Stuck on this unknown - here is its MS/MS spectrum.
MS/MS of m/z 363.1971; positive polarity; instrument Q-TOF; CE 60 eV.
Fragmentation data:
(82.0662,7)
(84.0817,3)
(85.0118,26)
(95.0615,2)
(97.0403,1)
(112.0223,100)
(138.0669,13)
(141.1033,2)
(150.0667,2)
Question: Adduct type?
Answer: [M+H]+
Question: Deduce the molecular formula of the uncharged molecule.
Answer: C17H26N6OS
Question: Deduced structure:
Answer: Cc1nn(C)cc1NC(=O)N1CCC(CN(C)Cc2scnc2C)C1
